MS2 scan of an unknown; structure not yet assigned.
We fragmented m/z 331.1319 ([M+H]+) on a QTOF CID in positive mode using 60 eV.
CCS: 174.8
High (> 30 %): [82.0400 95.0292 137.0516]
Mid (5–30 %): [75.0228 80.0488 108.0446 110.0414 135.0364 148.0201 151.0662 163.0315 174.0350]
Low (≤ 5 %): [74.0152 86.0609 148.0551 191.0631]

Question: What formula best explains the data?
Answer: C15H15FN6O2
Question: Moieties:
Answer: amide, benzene ring, aryl fluoride
Question: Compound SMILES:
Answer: C(CCC(=O)NCc1c[nH]nn1)c1nc(-c2ccc(F)cc2)no1
